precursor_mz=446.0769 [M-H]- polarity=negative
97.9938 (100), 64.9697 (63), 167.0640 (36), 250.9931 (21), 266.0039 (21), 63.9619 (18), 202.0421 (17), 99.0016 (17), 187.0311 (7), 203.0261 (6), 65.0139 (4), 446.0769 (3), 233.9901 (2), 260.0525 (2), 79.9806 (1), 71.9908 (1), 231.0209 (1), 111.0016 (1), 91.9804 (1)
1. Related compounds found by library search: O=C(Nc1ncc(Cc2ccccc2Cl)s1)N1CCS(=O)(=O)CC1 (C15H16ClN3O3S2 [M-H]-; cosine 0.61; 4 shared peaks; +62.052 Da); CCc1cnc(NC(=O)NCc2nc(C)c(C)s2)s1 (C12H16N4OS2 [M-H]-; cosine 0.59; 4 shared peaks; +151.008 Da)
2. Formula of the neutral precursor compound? C21H22ClN3O2S2
3. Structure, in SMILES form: O=S(=O)(NCC1CCCN(c2nccs2)C1)c1cccc(-c2ccc(Cl)cc2)c1
4. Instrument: Orbitrap ID-X
5. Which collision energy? NCE 60
